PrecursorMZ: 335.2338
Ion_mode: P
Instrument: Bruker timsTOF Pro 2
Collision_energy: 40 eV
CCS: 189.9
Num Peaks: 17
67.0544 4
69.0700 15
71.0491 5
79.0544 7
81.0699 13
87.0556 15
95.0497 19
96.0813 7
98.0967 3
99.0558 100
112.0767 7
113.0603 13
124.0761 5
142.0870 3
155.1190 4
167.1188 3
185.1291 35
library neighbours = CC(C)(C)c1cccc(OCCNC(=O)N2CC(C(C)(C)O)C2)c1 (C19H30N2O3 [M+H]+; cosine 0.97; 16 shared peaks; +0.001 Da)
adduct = [M+H]+
candidate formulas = C19H30N2O3 (+2.6 ppm), C17H32F2N2S (+3.3 ppm), C14H31ClN6O (+5.2 ppm), C13H31N6O2P (+5.7 ppm), C17H29F3N2O (+9.9 ppm); 16 CHNOPSFCl formulas within 10 ppm
formula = C19H30N2O3
fragments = 185.1291 C9H17N2O2+; 99.0558 C4H7N2O+; 95.0497 C6H7O+
smiles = CC(C)(C)c1ccccc1OCCNC(=O)N1CC(C(C)(C)O)C1
